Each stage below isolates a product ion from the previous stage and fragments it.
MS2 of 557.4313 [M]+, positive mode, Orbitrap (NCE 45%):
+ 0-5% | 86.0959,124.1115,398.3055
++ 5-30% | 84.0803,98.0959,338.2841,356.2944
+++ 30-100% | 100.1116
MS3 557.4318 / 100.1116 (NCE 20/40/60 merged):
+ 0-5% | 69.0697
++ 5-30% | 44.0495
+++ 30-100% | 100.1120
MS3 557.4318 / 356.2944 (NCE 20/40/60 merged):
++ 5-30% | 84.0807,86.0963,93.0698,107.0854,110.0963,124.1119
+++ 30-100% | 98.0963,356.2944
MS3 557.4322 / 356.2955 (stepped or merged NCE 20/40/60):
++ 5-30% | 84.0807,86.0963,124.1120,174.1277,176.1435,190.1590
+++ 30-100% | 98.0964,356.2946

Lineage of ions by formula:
C34H57N2O4+, minus C28H43NO4 gives C6H14N+
C34H57N2O4+, minus C10H19NO3 gives C24H38NO+
C34H57N2O4+, minus C10H19NO3 gives C24H38NO+
- Give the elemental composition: C34H57N2O4+
- To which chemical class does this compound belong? Lipids and lipid-like molecules > Steroids and steroid derivatives > Steroid esters
- Any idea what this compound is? Vecuronium
- Elucidated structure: C1([N+]2(C)CCCCC2)CC2C3CCC4CC(OC(C)=O)C(N5CCCCC5)CC4(C)C3CCC2(C)C1OC(C)=O
